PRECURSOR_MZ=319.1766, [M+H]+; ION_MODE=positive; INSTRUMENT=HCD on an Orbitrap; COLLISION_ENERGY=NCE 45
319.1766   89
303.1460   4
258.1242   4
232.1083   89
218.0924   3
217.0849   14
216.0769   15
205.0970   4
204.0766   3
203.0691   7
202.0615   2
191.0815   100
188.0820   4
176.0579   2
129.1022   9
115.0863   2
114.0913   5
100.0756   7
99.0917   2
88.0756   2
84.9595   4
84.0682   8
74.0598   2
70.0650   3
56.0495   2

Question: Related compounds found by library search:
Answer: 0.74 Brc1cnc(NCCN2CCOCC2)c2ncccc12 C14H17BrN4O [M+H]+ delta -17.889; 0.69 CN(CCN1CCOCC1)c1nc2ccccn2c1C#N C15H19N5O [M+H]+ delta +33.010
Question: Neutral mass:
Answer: 318.1692
Question: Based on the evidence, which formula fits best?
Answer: C16H22N4O3
Question: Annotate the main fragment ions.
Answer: 232.1083 C12H14N3O2+, 216.0769 C11H10N3O2+, 191.0815 C10H11N2O2+
Question: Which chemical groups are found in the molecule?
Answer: alcohol; methoxy; tertiary amine; benzene ring; piperazine; pyrimidine
Question: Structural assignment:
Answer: COc1cc2ncnc(N3CCN(CCO)CC3)c2cc1OC
